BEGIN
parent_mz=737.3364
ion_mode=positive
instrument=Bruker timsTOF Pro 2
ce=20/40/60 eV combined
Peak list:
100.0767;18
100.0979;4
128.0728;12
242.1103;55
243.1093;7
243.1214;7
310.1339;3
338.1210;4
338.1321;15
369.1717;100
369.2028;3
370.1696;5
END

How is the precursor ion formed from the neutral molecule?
[2M+H]+
Write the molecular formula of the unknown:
C20H21FN4O2
Precursor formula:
C40H43F2N8O4+
Rings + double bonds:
12
Structure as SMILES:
CNC(=O)CCCC(=O)Nc1ccc2[nH]c(Cc3ccc(F)cc3)nc2c1
